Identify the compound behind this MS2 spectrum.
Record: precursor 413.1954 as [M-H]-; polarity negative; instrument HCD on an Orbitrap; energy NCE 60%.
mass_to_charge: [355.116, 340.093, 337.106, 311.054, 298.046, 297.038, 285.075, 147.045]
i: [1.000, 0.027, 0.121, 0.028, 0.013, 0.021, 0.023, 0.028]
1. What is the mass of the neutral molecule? 414.2042
2. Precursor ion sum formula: C24H29O6-
3. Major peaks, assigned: 355.116 C20H19O6-; 337.106 C20H17O5-
4. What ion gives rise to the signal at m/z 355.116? C20H19O6-
5. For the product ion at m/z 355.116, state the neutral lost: C4H10
6. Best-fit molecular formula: C24H30O6
7. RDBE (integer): 10
8. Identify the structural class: 1-benzopyrans
9. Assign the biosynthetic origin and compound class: Polyketides; Phloroglucinols
10. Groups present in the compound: ketone; phenol; benzene ring
11. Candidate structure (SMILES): CC(C)C(=O)c1c(O)cc(O)c2c1OC1=C(C(=O)C(C)(C)C(=O)C1(C)C)C2C(C)C
12. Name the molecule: Myrtucommulone B
13. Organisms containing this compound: Myrtus communis
